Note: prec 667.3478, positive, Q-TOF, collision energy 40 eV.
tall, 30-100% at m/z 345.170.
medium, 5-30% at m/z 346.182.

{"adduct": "[2M+Na]+", "formula": "C19H22N4O", "precursor_ion": "C38H44N8NaO2+", "rdbe": "11"}
